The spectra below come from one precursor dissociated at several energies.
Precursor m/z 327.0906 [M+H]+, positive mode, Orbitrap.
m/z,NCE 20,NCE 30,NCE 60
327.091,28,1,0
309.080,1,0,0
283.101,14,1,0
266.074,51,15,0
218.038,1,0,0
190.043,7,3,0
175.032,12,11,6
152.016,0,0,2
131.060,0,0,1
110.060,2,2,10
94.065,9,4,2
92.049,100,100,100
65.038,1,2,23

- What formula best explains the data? C16H14N4O2S
- What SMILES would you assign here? n1ccnc(-c2cccs2)c1CNC(=O)OCc1cccnc1
